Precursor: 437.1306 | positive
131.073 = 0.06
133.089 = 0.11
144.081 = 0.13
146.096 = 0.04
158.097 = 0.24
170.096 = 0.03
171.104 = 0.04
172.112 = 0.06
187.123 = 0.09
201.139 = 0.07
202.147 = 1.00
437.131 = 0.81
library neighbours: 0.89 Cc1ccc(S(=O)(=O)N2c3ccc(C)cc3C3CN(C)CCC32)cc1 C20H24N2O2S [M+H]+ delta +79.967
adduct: [M+H]+
neutral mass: 436.1224
candidate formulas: C21H25ClN2O4S (+2.2 ppm), C12H24F3N6O4PS (-8.3 ppm), C17H21ClN8O2S (+8.4 ppm); 270 CHNOPSFCl formulas within 10 ppm
formula: C21H25ClN2O4S
fragments: 202.147 C13H18N2+; 158.097 C11H12N+; 144.081 C10H10N+
rdbe: 10
smiles: COc1cc(Cl)c(S(=O)(=O)N2c3ccc(C)cc3C3CN(C)CCC32)cc1OC
instrument: Bruker timsTOF Pro 2
collision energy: stepped 20/40/60 eV
ccs: 199.2
